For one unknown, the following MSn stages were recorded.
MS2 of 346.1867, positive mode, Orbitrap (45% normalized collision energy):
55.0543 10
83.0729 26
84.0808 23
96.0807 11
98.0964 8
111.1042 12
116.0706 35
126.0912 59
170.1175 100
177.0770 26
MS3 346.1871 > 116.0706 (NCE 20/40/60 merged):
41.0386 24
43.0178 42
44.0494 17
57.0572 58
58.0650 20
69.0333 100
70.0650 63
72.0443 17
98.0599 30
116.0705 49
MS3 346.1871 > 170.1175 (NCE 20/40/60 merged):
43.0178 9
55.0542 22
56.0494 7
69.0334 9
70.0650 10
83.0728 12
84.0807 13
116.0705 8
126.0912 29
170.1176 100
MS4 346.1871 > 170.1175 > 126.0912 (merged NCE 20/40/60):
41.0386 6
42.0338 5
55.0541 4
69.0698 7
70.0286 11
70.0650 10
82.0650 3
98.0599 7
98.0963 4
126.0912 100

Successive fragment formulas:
C17H24N5O3+ -(C12H14N4O)-> C5H10NO2+
C17H24N5O3+ -(C8H8N4O)-> C9H16NO2+ -(C2H4O)-> C7H12NO+
Adduct	[M+H]+
Formula	C17H23N5O3
Smiles	Cn1cc(-c2cnc(OC3CCN(C4COCC4O)CC3)nc2)cn1
